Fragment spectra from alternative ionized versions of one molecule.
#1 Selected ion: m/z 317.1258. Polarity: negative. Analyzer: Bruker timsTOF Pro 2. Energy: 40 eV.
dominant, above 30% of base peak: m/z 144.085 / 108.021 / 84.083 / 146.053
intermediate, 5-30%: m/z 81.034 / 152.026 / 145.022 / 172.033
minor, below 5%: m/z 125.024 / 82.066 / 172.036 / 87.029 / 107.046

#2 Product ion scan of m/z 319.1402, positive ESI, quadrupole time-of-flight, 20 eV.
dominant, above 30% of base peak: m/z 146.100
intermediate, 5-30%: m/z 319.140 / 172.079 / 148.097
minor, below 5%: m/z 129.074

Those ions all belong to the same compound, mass 318.1331 from 317.1258 as [M-H]-, 318.1329 from 319.1402 as [M+H]+.
1. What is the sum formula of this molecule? C13H20F2N4OS
2. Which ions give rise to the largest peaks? from the [M-H]- precursor, 172.033 C6H4F2N3O-, 146.053 C5H6F2N3-, 144.085 C7H14NS-, 108.021 C4H2N3O-, 84.083 C5H10N-
3. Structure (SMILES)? C(=O)(Nc1cnn(CC(F)F)c1)N1CCSC(C(C)C)C1
